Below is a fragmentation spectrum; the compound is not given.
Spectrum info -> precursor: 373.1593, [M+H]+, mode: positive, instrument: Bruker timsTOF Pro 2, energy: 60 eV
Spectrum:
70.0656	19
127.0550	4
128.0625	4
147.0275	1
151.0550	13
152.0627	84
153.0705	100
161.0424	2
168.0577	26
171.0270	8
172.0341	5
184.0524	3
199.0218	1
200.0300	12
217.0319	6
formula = C20H24N2O3S
groups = amide, sulfonamide, benzene ring, pyrrolidine
smiles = c1ccccc1-c1ccccc1S(=O)(=O)N1CCCC1C(=O)NCCC
name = 1-{[1,1'-biphenyl]-2-sulfonyl}-N-propylpyrrolidine-2-carboxamide
